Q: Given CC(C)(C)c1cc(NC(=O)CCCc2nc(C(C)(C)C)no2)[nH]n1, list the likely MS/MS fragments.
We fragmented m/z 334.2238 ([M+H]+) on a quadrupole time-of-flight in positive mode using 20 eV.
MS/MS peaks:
139.0505	9	C6H7N2O2+
140.1186	46	C7H14N3+
195.1134	87	C10H15N2O2+
236.1386	5
316.2141	4	C17H26N5O+
334.2244	100	C17H28N5O2+
